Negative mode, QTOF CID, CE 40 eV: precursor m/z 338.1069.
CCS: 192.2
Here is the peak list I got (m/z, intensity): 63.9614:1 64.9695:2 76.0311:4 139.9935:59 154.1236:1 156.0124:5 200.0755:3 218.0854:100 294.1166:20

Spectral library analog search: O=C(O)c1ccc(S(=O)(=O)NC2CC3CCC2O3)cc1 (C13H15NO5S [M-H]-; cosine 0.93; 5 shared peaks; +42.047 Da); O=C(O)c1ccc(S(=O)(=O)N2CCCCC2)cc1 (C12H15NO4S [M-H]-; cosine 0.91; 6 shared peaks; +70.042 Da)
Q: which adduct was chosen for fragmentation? [M-H]-
Which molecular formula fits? C16H21NO5S
What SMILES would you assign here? c1(C(=O)O)ccc(S(=O)(=O)NC(C2CC2)C2CCCCO2)cc1
